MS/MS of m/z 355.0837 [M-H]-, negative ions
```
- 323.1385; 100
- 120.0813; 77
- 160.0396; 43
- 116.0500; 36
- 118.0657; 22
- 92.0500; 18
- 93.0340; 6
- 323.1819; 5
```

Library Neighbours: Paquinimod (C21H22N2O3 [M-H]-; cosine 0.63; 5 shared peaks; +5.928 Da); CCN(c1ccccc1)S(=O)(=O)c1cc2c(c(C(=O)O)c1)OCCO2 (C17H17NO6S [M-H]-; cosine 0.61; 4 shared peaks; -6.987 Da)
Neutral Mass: 356.0928
Formula: C19H17ClN2O3
Fragments: 160.0396 C9H6NO2-; 120.0813 C8H10N-; 118.0657 C8H8N-; 116.0500 C8H6N-; 92.0500 C6H6N-
Instrument: Orbitrap ID-X
Collision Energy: 45% (normalized)
